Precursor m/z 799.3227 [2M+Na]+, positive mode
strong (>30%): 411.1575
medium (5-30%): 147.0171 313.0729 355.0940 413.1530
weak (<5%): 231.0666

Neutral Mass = 388.1666
Formula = C20H25ClN4O2
Rdbe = 10
Smiles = CC(C)(C)c1noc(CCC(=O)N2CCN(C3CC3)c3ccc(Cl)cc32)n1
Instrument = Bruker timsTOF Pro 2
Collision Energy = 60 eV
Ccs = 261.6
